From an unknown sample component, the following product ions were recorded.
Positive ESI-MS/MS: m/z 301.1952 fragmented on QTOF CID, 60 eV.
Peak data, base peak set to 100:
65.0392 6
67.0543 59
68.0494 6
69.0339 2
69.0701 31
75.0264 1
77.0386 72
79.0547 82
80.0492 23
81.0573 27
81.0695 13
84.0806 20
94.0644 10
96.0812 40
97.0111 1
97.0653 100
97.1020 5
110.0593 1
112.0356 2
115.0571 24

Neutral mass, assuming [M+H]+: 301.1952 - 1.0073 = 300.1879 Da.
10 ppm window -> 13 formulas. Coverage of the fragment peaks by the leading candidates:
C13H22F2N6 +1.7 ppm, 95%
C15H28N2O2S +2.6 ppm, 100%
C20H25FO -3.4 ppm, 75%
C17H26F2O2 -7.2 ppm, 75%
Result: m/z 115.0571 explained (C6H11S+, C15H28N2O2S); not explained (C13H22F2N6).
Scoring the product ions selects C15H28N2O2S (mass error +2.6 ppm, RDBE 3).
With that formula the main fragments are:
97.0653 C6H9O+, loss of C9H20N2OS
96.0812 C6H10N+, loss of C9H19NO2S
79.0547 C6H7+, loss of C9H22N2O2S
77.0386 C6H5+, loss of C9H24N2O2S
67.0543 C5H7+, loss of C10H22N2O2S
Matched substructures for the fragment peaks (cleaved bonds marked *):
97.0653 *CC1(*)CCOCC1
96.0812 *NCC1(*)CCCC1
79.0547 *CC1(*)CCCC1
67.0543 *C1(*)CCCC1
With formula C15H28N2O2S, the structure that explains the spectrum is CSC1(CNC(=O)NCC2(C)CCCC2)CCOCC1.
